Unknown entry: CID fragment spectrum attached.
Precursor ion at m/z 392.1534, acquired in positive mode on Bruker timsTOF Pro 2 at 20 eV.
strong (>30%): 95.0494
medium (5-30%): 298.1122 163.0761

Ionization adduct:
[M+H]+
Top-ranked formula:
C20H25NO5S
Deduced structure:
CCCOc1ccc(C(=O)N(Cc2ccc(C)o2)C2CCS(=O)(=O)C2)cc1
